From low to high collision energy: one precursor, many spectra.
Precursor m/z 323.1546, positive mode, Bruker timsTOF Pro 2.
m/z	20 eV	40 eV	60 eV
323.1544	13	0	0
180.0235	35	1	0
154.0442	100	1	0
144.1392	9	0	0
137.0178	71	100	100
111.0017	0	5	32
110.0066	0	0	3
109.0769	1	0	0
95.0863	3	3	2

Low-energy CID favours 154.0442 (C6H8N3S+), whereas high-energy CID favours 137.0178 (C6H5N2S+).
Q: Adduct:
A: [M+H]+
Q: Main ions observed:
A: 180.0235 C7H6N3OS+; 154.0442 C6H8N3S+; 137.0178 C6H5N2S+
Q: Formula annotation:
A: C15H22N4O2S
Q: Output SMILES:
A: C(CC1(CNC(=O)NCc2cn3ccsc3n2)CCC1)OC
